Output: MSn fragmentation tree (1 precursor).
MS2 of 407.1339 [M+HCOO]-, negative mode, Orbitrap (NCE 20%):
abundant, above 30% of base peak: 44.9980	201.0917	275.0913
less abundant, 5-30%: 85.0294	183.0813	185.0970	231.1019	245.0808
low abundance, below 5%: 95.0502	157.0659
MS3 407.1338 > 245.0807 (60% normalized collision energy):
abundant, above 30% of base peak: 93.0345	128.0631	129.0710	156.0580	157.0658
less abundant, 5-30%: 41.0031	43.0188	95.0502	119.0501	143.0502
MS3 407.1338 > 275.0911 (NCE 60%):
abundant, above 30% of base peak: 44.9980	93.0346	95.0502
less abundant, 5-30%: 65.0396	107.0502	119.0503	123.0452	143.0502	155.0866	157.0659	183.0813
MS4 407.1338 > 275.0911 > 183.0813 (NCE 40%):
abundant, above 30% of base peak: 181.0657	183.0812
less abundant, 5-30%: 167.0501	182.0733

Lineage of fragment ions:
C20H23O9- -(C6H10O5)-> C14H13O4-
C20H23O9- -(C5H8O4)-> C15H15O5-
Q: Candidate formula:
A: C19H22O7
Q: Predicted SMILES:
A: C=C(C)C(=O)OC1C(O)C(C=O)=CCCC(CO)=CC2OC(=O)C(=C)C21
Q: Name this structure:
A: Deacetylorientalide
